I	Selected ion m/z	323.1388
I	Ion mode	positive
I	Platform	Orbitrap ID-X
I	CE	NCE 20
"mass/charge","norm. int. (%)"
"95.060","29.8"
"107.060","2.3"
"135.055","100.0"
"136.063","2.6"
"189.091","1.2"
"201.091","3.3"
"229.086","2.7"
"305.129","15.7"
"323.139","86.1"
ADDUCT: [M+H]+
FORMULA: C19H18N2O3
SMILES: O=C(COc1ccc2oc3c(c2c1)CCCC3)Nc1ccccn1
NAME: N-Pyridin-2-yl-2-(6,7,8,9-tetrahydro-dibenzofuran-2-yloxy)-acetamide
